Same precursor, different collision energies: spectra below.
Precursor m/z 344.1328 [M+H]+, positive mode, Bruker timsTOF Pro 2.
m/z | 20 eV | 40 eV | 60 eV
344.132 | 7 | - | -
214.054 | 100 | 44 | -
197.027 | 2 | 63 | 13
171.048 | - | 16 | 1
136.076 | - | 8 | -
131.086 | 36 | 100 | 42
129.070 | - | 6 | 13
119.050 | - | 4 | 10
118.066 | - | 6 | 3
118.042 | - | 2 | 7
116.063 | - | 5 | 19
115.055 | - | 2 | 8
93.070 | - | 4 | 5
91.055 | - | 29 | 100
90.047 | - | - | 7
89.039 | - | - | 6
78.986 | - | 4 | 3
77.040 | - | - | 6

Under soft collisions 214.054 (C9H12NO3S+) leads; under hard collisions 91.055 (C7H7+) leads.
FRAGMENTS: 214.054 C9H12NO3S+, 197.027 C9H9O3S+, 171.048 C8H11O2S+, 131.086 C10H11+, 129.070 C10H9+, 119.050 C8H7O+, 116.063 C9H8+, 91.055 C7H7+
FORMULA: C19H21NO3S
SMILES: Cc1ccc(C(=O)NC2(C)Cc3ccccc3C2)cc1S(C)(=O)=O
